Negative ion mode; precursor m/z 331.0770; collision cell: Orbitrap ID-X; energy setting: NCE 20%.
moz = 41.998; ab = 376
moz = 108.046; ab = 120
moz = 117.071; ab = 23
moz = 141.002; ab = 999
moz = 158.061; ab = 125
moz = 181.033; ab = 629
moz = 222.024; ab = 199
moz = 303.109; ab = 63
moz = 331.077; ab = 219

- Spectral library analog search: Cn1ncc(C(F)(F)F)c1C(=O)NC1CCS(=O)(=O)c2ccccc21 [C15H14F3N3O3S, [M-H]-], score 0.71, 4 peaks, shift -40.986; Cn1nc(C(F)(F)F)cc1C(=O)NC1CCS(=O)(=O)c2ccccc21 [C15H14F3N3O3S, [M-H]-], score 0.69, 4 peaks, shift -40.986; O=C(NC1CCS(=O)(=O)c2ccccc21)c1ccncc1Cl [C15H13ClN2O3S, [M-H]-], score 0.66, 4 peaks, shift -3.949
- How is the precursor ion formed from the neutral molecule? [M-H]-
- Which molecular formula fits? C16H16N2O4S
- Fragment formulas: 181.033 C9H9O2S-, 141.002 C6H5O2S-, 41.998 CNO-
- Which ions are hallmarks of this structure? 41.998 = cyanate
- What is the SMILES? O=C(NOCc1cccnc1)C1CCS(=O)(=O)c2ccccc21
